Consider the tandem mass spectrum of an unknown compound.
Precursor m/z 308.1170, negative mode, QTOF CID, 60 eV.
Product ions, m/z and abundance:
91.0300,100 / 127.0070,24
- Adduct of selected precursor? [M-H]-
- m/z 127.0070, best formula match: C5H4ClN2-
- Precursor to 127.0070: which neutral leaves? C10H15NO2
- So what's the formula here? C15H20ClN3O2
- Anyone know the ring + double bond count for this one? 7
- Compound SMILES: CCCC(=O)N1CCCCC1C(=O)Nc1ncccc1Cl
